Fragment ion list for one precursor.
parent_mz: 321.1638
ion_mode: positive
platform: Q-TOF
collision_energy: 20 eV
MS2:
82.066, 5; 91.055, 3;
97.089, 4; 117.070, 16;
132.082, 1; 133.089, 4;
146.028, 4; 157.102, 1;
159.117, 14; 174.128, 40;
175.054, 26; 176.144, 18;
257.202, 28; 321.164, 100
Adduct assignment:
[M+H]+
Proposed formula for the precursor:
C17H25N2O2S+
Which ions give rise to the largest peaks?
176.144 C12H18N+, 174.128 C12H16N+, 159.117 C12H15+, 146.028 C5H8NO2S+, 133.089 C9H11N+, 117.070 C9H9+, 97.089 C6H11N+, 82.066 C5H8N+
Neutral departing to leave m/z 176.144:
C5H7NO2S
Anything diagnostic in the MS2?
91.055 = benzyl/tropylium
Elemental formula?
C17H24N2O2S
Substructures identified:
nitrile, sulfonamide, benzene ring, piperidine
Predicted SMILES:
CC1CN(S(=O)(=O)CCCCC#N)CCC1c1ccccc1
Can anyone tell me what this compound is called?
5-[(3-methyl-4-phenylpiperidin-1-yl)sulfonyl]pentanenitrile
